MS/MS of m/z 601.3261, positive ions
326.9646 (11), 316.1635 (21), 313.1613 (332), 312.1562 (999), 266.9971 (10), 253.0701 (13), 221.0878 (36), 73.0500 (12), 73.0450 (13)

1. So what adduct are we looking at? [2M+Na]+
2. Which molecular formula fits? C17H23NO3
3. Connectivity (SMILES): CC1CC1C(=O)NCC(C)(C)c1ccc2c(c1)OCCO2
4. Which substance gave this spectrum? N-[2-(2,3-dihydro-1,4-benzodioxin-6-yl)-2-methylpropyl]-2-methylcyclopropane-1-carboxamide
5. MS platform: Bruker timsTOF Pro 2
6. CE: 60 eV
7. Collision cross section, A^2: 233.7
